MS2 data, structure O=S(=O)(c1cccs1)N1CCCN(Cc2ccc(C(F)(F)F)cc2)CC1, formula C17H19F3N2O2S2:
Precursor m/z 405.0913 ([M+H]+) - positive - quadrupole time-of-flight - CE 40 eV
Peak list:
98.084   0.14 [C5H10N2+]
109.045   0.02 [C7H6F+]
146.957   0.03 [C4H3O2S2+]
159.042   1.00
188.069   0.06 [C9H9F3N+]
202.083   0.03 [C10H11F3N+]
214.084   0.03 [C11H11F3N+]
216.100   0.04 [C11H13F3N+]
245.042   0.05
405.092   0.09 [C17H20F3N2O2S2+]
CCS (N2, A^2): 186.7
